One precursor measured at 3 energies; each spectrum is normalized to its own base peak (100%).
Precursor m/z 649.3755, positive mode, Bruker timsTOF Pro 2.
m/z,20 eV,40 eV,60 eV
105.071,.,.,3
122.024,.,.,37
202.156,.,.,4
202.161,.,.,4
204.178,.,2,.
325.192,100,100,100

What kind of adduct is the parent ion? [2M+H]+
Propose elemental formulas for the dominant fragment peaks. 325.192 C20H25N2O2+; 122.024 C6H4NO2+
Formula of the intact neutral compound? C20H24N2O2
What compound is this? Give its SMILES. Cc1ccc(CCC2CCN(C(=O)c3ccc(O)nc3)CC2)cc1
Best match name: 5-{4-[2-(4-methylphenyl)ethyl]piperidine-1-carbonyl}pyridin-2-ol
